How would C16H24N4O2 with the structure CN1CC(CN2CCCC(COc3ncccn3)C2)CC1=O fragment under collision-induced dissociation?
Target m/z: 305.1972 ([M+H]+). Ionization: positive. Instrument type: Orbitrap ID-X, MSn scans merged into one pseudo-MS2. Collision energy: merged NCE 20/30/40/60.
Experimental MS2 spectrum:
# m/z, RA
44.0494, 7
55.0542, 4
58.0650, 70
69.0698, 2
95.0602, 31
111.0915, 2
112.1119, 25
122.0711, 3
162.1024, 9
205.1447, 63
209.1648, 100
249.1345, 53
305.1972, 13
